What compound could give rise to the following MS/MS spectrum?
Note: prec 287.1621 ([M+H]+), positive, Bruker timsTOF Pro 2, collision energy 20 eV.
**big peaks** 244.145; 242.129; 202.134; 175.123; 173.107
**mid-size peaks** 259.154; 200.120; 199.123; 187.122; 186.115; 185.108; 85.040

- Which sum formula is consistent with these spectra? C14H18N6O
- Structural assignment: O=C(Cn1cnnn1)Nc1ccccc1N1CCCCC1
